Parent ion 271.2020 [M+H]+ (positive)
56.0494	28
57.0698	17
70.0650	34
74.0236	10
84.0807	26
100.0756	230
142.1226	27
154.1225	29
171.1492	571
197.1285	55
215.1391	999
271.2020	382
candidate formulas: C14H26N2O3 (+1.4 ppm)
formula: C14H26N2O3
rdbe: 3
smiles: CC(C)(C)OC(=O)N1CC(CCN2CCOCC2)C1
name: tert-Butyl 3-(2-morpholinoethyl)azetidine-1-carboxylate
instrument: Orbitrap ID-X, MSn scans merged into one pseudo-MS2
collision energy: stepped or merged NCE 15/20/30/40/60
